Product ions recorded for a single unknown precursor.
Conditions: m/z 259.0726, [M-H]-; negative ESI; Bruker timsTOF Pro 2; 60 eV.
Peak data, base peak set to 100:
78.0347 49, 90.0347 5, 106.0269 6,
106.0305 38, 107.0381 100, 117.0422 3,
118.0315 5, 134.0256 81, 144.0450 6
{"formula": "C13H12N2O4", "groups": "amide, benzene ring, furan", "smiles": "N(C(=O)c1ccoc1)c1ccc(OCC(N)=O)cc1"}
